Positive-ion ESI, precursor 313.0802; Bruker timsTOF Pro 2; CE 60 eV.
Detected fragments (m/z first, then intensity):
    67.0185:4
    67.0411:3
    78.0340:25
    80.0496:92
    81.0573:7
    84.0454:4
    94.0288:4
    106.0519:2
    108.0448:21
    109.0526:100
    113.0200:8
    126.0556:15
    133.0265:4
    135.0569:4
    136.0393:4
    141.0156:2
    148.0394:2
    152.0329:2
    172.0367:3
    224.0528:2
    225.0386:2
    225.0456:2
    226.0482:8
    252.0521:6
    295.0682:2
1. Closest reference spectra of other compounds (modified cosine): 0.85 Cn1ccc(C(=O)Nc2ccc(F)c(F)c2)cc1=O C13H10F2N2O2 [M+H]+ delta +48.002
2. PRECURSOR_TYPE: [M+H]+
3. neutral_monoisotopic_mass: 312.0722
4. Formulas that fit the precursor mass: C15H15F2O3P (+0.8 ppm), C14H11F3N2O3 (+2.4 ppm), C8H12F3N6O2P (+5.7 ppm); 73 CHNOPSFCl formulas within 10 ppm
5. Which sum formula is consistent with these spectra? C14H11F3N2O3
6. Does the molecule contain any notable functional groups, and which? amide, phenol, benzene ring, pyridine, trifluoromethyl
7. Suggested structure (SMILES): Cn1ccc(C(=O)Nc2cc(C(F)(F)F)ccc2O)cc1=O
